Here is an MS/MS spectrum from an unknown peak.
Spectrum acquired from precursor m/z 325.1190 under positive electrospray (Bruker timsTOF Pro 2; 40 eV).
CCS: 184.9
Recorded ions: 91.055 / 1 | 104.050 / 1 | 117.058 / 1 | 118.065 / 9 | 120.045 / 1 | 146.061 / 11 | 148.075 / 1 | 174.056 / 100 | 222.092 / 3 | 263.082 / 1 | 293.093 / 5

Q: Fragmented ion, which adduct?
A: [M+H]+
Q: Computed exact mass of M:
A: 324.1110
Q: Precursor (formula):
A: C18H17N2O4+
Q: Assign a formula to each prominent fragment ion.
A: 293.093 C17H13N2O3+; 222.092 C15H12NO+; 174.056 C10H8NO2+; 146.061 C9H8NO+; 118.065 C8H8N+
Q: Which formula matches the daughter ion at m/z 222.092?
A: C15H12NO+
Q: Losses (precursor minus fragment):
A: CH4O (methanol) to 293.093
Q: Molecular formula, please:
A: C18H16N2O4
Q: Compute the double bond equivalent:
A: 12
Q: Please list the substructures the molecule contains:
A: ester; amide; lactam; methoxy; benzene ring
Q: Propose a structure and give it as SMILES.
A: COC(=O)c1cccc(NC(=O)c2ccc3c(c2)CCC(=O)N3)c1
Q: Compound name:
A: methyl 3-(2-oxo-1,2,3,4-tetrahydroquinoline-6-amido)benzoate
